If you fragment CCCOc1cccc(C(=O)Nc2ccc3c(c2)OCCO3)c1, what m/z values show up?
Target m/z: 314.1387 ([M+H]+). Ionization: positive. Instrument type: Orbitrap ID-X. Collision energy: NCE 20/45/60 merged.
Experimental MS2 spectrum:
314.1385:100 163.0752:58 153.0911:8 150.0548:18 121.0284:33 111.0442:10 95.0489:10 65.0386:5
